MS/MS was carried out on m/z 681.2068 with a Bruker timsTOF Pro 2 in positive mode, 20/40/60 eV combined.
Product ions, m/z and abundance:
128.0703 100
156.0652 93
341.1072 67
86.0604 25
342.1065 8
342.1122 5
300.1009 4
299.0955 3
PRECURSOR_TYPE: [2M+H]+
Determine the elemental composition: C16H18ClFN2O3
Deduce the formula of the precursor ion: C32H37Cl2F2N4O6+
From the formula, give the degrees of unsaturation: 8
Elucidated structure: CC(=O)N1CC(O)CC1C(=O)N1CCc2c(Cl)cc(F)cc2C1
